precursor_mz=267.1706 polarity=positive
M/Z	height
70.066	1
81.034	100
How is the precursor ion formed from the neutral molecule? [M+H]+
Formulas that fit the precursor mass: C14H22N2O3 (+1.1 ppm), C13H27ClO3 (-5.8 ppm), C12H19FN6 (-8.3 ppm); 12 CHNOPSFCl formulas within 10 ppm
Anyone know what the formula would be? C14H22N2O3
MS2 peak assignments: 81.034 C5H5O+
Which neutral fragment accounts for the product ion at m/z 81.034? C9H18N2O2
DBE: 5
Give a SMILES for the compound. CC(C)NC(=O)N(Cc1ccco1)CC1CCCO1
Substance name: 1-[(furan-2-yl)methyl]-1-[(oxolan-2-yl)methyl]-3-(propan-2-yl)urea
MS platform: Bruker timsTOF Pro 2
CE: 60 eV
CCS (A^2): 160.8
